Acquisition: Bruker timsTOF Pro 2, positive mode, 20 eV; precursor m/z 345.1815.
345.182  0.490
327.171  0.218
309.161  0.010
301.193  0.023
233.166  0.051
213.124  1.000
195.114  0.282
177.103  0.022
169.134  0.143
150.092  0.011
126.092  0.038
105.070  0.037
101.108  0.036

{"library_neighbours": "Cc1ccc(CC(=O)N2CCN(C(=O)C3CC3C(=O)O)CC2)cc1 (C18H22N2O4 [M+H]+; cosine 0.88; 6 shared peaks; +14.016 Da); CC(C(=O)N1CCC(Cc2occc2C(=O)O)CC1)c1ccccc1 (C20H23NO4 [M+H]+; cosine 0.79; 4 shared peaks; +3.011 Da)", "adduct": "[M+H]+", "neutral_mass": "344.1736", "formula": "C19H24N2O4", "neutral_losses": "H2O (water) to 327.171", "smiles": "O=C(N1CCCN(C(=O)CCc2ccccc2)CC1)C1(C(=O)O)CC1"}
